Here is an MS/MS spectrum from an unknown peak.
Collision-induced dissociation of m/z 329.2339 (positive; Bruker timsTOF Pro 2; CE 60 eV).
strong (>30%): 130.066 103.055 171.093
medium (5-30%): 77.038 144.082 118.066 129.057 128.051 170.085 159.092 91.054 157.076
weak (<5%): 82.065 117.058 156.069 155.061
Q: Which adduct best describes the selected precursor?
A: [M+H]+
Q: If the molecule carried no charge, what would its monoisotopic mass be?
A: 328.2263
Q: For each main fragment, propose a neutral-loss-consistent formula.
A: 171.093 C11H11N2+; 170.085 C11H10N2+; 159.092 C10H11N2+; 157.076 C10H9N2+; 128.051 C9H6N+; 91.054 C7H7+; 82.065 C5H8N+; 77.038 C6H5+
Q: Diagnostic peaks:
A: 77.038 = phenyl
Q: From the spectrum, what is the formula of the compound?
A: C19H28N4O
Q: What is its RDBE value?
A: 8
Q: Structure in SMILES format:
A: COC1CCN(CCNCc2cnc(C)n2-c2ccccc2)CC1
Q: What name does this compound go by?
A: [2-(4-methoxypiperidin-1-yl)ethyl][(2-methyl-1-phenyl-1H-imidazol-5-yl)methyl]amine
